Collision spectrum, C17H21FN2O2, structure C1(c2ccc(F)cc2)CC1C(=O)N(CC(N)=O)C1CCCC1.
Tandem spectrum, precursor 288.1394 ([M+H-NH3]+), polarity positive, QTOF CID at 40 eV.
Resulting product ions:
m/z: 145.046, 135.061, 163.056, 115.055, 98.097, 133.046, 109.046
height: 100, 80, 75, 22, 17, 8, 8
